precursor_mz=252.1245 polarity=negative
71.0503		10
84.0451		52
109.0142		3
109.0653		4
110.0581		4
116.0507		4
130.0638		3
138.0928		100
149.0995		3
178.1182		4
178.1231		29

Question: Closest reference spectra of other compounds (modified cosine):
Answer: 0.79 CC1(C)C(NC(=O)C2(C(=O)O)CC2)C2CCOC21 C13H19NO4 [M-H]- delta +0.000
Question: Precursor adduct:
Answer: [M-H]-
Question: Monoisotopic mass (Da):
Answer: 253.1314
Question: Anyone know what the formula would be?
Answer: C13H19NO4
Question: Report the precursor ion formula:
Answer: C13H18NO4-
Question: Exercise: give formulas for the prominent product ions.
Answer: 178.1231 C11H16NO-; 138.0928 C8H12NO-; 109.0653 C7H9O-; 84.0451 C4H6NO-; 71.0503 C4H7O-
Question: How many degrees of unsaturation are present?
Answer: 5
Question: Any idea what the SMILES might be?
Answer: CC1(C)C(NC(=O)C2CC2C(=O)O)C2CCOC21
Question: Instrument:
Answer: Bruker timsTOF Pro 2
Question: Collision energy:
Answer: 40 eV
Question: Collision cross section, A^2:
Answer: 165.3
